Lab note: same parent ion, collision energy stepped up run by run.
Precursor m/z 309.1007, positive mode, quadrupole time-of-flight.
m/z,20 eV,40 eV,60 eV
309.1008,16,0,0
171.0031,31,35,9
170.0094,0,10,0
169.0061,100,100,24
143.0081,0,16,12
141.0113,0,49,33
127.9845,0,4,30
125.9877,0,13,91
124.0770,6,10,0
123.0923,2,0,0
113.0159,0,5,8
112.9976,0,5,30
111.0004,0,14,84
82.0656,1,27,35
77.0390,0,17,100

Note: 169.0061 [C8H6ClO2+] is the top peak at low CE, replaced by 77.0390 [C6H5+] once the energy is high.
{"adduct": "[M+H]+", "fragments": "169.0061 C8H6ClO2+; 141.0113 C7H6ClO+; 125.9877 C6H3ClO+; 124.0770 C7H10NO+; 111.0004 C6H4Cl+; 82.0656 C5H8N+; 77.0390 C6H5+", "formula": "C15H17ClN2O3", "smiles": "COc1cc(C(=O)NCCc2c(C)noc2C)ccc1Cl"}
